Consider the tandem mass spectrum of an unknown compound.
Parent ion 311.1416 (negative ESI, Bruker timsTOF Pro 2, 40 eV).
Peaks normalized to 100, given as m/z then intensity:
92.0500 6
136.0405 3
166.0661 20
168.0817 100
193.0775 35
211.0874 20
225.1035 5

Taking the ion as [M-H]-, the neutral mass is 311.1416 + 1.0073 = 312.1489 Da.
How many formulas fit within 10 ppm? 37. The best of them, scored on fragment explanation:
C16H17FN6 -3.2 ppm, 98%
C18H20N2O3 +4.8 ppm, 100%
C8H18F2N8O3 +6.0 ppm, 98%
C11H17FN8O2 +9.7 ppm, 100%
C18H20N2O3 and C11H17FN8O2 explain the fragments about equally well. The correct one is C18H20N2O3 (+4.8 ppm, RDBE 10).
Consistent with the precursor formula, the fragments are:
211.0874 C13H11N2O-, loss of C5H8O2
193.0775 C13H9N2-, loss of C5H10O3
168.0817 C12H10N-, loss of C6H9NO3
166.0661 C12H8N-, loss of C6H11NO3
92.0500 C6H6N-, loss of C12H13NO3
Candidate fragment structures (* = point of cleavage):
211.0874 *NC(=O)c1ccccc1Nc1ccccc1
168.0817 *c1ccccc1Nc1ccccc1
166.0661 *c1ccccc1Nc1ccccc1
92.0500 *Nc1ccccc1
Output: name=N-[(3-hydroxyoxolan-3-yl)methyl]-2-(phenylamino)benzamide; formula=C18H20N2O3; smiles=O=C(NCC1(O)CCOC1)c1ccccc1Nc1ccccc1
